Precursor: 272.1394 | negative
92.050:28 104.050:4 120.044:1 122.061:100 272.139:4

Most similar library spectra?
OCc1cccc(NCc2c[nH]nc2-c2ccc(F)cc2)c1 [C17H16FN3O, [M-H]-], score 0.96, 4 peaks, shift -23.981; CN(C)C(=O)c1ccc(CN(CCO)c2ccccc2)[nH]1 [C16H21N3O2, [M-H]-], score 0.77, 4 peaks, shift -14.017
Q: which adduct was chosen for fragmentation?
[M-H]-
Neutral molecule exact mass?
273.1477
Formula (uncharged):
C15H19N3O2
Which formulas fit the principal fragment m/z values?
122.061 C7H8NO-, 104.050 C7H6N-, 92.050 C6H6N-
Structural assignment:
CN(C)C(=O)c1ccc(CNc2cccc(CO)c2)[nH]1
Instrument:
Bruker timsTOF Pro 2
Collision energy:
stepped 20/40/60 eV
Collision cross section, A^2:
185.3
